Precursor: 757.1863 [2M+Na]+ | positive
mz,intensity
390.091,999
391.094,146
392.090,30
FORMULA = C16H18FN3O4S
PRECURSOR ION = C32H36F2N6NaO8S2+
RDBE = 9
INSTRUMENT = Bruker timsTOF Pro 2
COLLISION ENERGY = 40 eV
CCS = 251.4
